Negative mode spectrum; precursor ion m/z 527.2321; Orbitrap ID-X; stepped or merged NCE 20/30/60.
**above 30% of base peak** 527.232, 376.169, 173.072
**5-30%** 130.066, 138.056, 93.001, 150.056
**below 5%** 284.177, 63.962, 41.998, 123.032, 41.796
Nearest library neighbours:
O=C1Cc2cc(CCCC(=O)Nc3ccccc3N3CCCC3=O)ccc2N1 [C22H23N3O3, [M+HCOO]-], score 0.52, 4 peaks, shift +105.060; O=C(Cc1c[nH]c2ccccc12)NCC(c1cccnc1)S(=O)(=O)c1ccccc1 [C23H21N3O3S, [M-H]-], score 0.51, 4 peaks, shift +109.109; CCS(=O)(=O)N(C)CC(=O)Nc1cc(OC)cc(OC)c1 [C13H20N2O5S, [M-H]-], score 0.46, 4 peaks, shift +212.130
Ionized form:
[M-H]-
Write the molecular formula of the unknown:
C27H36N4O5S
Determine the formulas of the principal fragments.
376.169 C19H26N3O3S-, 284.177 C17H22N3O-, 173.072 C10H9N2O-, 150.056 C8H8NO2-, 138.056 C7H8NO2-, 130.066 C9H8N-, 93.001 C2H5O2S-, 63.962 O2S-
What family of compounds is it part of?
Indolecarboxylic acids and derivatives
Structure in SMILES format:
CCS(=O)(=O)N1CCC(C(C)n2c(C)c(C(=O)NCc3c(OC)cc(C)[nH]c3=O)c3ccccc32)CC1
